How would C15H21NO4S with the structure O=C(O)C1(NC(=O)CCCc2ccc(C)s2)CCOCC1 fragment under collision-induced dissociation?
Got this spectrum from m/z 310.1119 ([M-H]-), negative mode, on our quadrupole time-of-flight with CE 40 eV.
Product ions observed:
# m/z	Abundance
154.0873	57
144.0666	1000
142.0870	62
112.0761	76
